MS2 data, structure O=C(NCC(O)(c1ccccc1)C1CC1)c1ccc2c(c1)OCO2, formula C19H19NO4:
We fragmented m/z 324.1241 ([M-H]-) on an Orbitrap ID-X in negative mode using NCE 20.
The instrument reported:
109.0297 = 2% C6H5O2-, 164.0356 = 7% C8H6NO3-, 178.0512 = 22% C9H8NO3-, 246.0774 = 72% C13H12NO4-, 282.0774 = 4% C16H12NO4-, 324.1243 = 100% C19H18NO4-
